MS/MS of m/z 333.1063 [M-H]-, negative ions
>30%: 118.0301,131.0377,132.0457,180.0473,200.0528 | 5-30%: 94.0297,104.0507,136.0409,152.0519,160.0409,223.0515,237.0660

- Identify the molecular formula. C17H16F2N2O3
- Assign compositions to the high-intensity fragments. 237.0660 C14H9N2O2-, 223.0515 C13H7N2O2-, 152.0519 C8H7FNO-, 136.0409 C7H6NO2-, 132.0457 C8H6NO-, 131.0377 C8H5NO-, 118.0301 C7H4NO-, 94.0297 C5H4NO-
- Structural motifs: amide; benzene ring; pyridine
- What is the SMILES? O=C(NC1(c2ccccc2)COC1)c1cccc(OCC(F)F)n1
- Substance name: 6-(2,2-difluoroethoxy)-N-(3-phenyloxetan-3-yl)pyridine-2-carboxamide
- MS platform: Bruker timsTOF Pro 2
- Energy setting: 40 eV
- Collision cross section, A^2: 178.0
